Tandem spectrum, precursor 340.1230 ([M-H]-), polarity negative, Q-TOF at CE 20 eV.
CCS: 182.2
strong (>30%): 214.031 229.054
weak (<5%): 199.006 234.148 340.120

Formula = C16H23NO5S
Precursor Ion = C16H22NO5S-
Fragments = 229.054 C10H13O4S-; 199.006 C8H7O4S-
Name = N-cyclopentyl-2-(4,5-dimethoxy-2-methylbenzenesulfonyl)acetamide
Smiles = COc1cc(C)c(S(=O)(=O)CC(=O)NC2CCCC2)cc1OC
